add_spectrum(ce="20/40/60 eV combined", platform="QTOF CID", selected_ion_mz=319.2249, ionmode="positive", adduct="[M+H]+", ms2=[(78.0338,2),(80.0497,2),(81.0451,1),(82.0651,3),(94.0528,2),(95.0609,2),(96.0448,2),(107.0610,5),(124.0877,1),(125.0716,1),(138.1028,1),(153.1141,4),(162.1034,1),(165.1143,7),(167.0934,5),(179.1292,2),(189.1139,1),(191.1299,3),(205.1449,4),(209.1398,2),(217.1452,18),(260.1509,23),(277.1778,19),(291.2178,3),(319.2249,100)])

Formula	C16H26N6O
Groups	aniline nitrogen; urea; piperidine
Smiles	CCc1nnc(N2CCC3C(C2)NC(=O)N3C(C)C)nc1CC
